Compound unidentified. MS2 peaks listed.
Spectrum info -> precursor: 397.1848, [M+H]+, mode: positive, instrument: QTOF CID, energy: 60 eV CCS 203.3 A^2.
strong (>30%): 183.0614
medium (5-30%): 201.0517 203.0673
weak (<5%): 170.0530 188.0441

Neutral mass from [M+H]+: 397.1848 - 1.0073 = 396.1775 Da.
Mass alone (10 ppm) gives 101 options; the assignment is C22H22F2N4O, error +3.4 ppm, RDBE 13.
Product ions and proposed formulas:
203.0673 C13H9F2+, loss of C9H14N4O
201.0517 C13H7F2+, loss of C9H16N4O
Each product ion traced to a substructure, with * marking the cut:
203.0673 *C(c1ccc(F)cc1)c1ccc(F)cc1
201.0517 *C(c1ccc(F)cc1)c1ccc(F)cc1
Assigned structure Fc1ccc(C(c2ccc(F)cc2)N2CCN(c3nnc(C4CC4)o3)CC2)cc1; molecular formula C22H22F2N4O.
